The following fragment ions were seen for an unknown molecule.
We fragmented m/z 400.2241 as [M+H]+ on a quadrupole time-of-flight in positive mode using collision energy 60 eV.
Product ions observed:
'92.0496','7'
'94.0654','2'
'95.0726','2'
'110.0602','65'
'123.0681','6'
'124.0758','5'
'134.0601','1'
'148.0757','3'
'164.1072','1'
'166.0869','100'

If [M+H]+ is correct, the neutral compound is 400.2241 - 1.0073 = 399.2168 Da.
Candidate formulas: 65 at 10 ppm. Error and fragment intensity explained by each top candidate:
C19H30FN3O5 -0.3 ppm, 100%
C15H29N9O2S +0.8 ppm, 100%
C20H34NO5P -1.6 ppm, 100%
C22H29N3O4 +2.5 ppm, 100%
C22H30ClN5 -5.4 ppm, 100%
Fragment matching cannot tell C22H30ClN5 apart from C22H29N3O4; the correct formula is C22H29N3O4 (+2.5 ppm, RDBE 10).
MS2 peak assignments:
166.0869 C9H12NO2+, loss of C13H18N2O2
124.0758 C7H10NO+, loss of C15H20N2O3
123.0681 C7H9NO+, loss of C15H21N2O3
110.0602 C6H8NO+, loss of C16H22N2O3
92.0496 C6H6N+, loss of C16H24N2O4
Fragment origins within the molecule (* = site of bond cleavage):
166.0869 *C(C)(O)Cn1ccc(C)cc1=O
124.0758 *Cn1ccc(C)cc1=O
123.0681 *Cn1ccc(C)cc1=O
110.0602 *n1ccc(C)cc1=O
Hence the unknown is CCOc1ccccc1N1CCN(C(=O)C(C)(O)Cn2ccc(C)cc2=O)CC1, corresponding to C22H29N3O4.
A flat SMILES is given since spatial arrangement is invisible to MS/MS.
